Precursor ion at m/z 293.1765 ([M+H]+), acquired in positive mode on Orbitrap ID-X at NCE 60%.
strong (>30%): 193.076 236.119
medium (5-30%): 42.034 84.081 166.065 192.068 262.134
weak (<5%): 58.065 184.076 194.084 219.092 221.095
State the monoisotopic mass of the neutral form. 292.1688
The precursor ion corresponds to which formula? C18H21N4+
Major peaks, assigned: 262.134 C17H16N3+, 236.119 C15H14N3+, 193.076 C13H9N2+, 192.068 C13H8N2+, 166.065 C12H8N+, 84.081 C5H10N+, 58.065 C3H8N+, 42.034 C2H4N+
Give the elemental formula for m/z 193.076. C13H9N2+
Losses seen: CH5N (methylamine) to 262.134
Molecular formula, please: C18H20N4
What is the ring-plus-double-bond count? 11
Likely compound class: Organoheterocyclic compounds > Benzodiazepines > Dibenzodiazepines
Functional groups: tertiary amine, aniline nitrogen, benzene ring, piperazine
Resolved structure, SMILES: CN1CCN(C2=Nc3ccccc3Nc3ccccc32)CC1
What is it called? Deschloroclozapine
